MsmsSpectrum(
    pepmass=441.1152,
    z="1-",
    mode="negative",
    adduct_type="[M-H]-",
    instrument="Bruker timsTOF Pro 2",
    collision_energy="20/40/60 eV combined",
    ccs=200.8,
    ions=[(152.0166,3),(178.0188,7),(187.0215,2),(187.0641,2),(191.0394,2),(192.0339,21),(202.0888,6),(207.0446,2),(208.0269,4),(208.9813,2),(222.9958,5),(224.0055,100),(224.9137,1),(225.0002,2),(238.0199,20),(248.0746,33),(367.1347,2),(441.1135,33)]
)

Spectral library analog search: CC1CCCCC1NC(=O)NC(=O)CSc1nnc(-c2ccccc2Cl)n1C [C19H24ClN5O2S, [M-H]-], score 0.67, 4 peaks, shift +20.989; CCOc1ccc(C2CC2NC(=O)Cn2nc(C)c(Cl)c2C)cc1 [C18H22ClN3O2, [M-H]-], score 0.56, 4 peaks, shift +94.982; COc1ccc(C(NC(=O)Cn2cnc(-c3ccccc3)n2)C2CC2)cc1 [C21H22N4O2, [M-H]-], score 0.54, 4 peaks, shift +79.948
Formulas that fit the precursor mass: C14H18F4N6O6 (+0.2 ppm), C22H23ClN4O2S (-1.2 ppm), C20H28ClN2O3PS (-5.0 ppm); 306 CHNOPSFCl formulas within 10 ppm
Chemical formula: C22H23ClN4O2S
Peak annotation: 248.0746 C13H14NO2S-; 224.0055 C9H7ClN3S-; 192.0339 C9H7ClN3-
functional_groups: amide, methoxy, thioether, benzene ring, aryl chloride
Any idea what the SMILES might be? COc1ccc(C(NC(=O)CSc2nnc(-c3ccc(Cl)cc3)n2C)C2CC2)cc1
